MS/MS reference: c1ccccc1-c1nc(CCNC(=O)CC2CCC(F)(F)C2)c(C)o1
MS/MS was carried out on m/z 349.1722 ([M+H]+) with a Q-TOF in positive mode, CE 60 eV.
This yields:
Mass  relative abundance  label
65.0387  3  C5H5+
77.0386  39  C6H5+
79.0541  24  C6H7+
83.0491  41  C5H7O+
85.0448  64  C5H6F+
99.0605  29  C6H8F+
104.0494  29
105.0335  100  C7H5O+
109.0444  3  C7H6F+
143.0730  2  C10H9N+
144.0805  6  C10H10N+
145.0763  2  C9H9N2+
159.0915  5  C10H11N2+
160.0989  4  C10H12N2+
174.0911  10  C11H12NO+
186.0922  7
Ion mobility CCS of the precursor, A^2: 181.2
